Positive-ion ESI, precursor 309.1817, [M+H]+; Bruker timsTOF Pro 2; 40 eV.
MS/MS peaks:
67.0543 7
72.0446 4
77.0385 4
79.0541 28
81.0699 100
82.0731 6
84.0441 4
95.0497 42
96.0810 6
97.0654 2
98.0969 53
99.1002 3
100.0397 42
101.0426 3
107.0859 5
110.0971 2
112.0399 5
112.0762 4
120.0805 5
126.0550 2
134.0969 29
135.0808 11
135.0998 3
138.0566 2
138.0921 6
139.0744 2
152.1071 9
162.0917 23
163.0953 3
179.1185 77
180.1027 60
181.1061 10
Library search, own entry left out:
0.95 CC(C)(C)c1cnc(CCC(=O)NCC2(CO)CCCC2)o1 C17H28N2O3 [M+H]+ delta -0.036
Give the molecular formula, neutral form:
C16H24N2O4
Annotate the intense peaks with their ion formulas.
180.1027 C10H14NO2+, 179.1185 C10H15N2O+, 134.0969 C9H12N+, 100.0397 C4H6NO2+, 98.0969 C6H12N+, 95.0497 C6H7O+, 81.0699 C6H9+, 79.0541 C6H7+
Groups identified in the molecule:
carboxylic acid, amide
Candidate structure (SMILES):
C(C)(C)(C)c1cnc(CCC(=O)NC2CCCC2C(=O)O)o1
Record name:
rac-(1R,2S)-2-[3-(5-tert-butyl-1,3-oxazol-2-yl)propanamido]cyclopentane-1-carboxylic acid
